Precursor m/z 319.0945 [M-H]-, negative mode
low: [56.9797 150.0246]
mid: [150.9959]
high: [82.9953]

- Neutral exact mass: 320.1017
- What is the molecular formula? C16H20N2OS2
- Annotated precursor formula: C16H19N2OS2-
- Canonical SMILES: C1c2sc(NC(=O)c3cccs3)nc2CCC1C(C)(C)C
- Which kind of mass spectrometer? Orbitrap ID-X
- Energy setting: NCE 60
